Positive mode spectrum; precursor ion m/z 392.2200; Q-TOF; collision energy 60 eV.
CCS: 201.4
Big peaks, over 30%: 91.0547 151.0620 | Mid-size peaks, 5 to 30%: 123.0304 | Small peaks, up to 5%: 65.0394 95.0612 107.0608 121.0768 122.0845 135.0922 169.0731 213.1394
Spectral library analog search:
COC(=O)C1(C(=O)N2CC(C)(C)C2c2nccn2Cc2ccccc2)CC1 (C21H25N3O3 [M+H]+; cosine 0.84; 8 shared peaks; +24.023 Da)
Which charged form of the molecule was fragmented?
[M+H]+
What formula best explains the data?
C21H25N7O
Identify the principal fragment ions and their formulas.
213.1394 C14H17N2+, 151.0620 C6H7N4O+, 123.0304 C4H3N4O+, 122.0845 C7H10N2+, 91.0547 C7H7+
What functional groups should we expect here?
amide, benzene ring, imidazole
SMILES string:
CC1(C)CN(C(=O)c2nc3n(n2)CCCN3)C1c1nccn1Cc1ccccc1
